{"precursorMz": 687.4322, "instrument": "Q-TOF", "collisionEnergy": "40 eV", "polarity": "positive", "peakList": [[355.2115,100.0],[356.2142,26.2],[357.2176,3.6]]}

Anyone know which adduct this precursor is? [2M+Na]+
Elemental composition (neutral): C18H28N4O2
Write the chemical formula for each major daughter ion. 355.2115 C18H28N4NaO2+
